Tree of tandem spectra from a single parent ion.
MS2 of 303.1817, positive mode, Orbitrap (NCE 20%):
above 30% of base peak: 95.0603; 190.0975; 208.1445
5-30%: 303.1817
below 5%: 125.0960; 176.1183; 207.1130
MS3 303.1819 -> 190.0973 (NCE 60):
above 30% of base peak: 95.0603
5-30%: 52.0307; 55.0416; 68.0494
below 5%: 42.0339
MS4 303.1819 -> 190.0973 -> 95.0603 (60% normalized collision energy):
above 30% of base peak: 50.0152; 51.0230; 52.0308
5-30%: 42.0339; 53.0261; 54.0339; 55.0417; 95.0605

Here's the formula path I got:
C16H23N4O2+ -(C6H11NO)-> C10H12N3O+ -(C5H5NO)-> C5H7N2+
Adduct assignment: [M+H]+. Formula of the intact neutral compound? C16H22N4O2. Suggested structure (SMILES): n1ccc(CN2CC(OC)CC2COc2cccnc2)n1C.
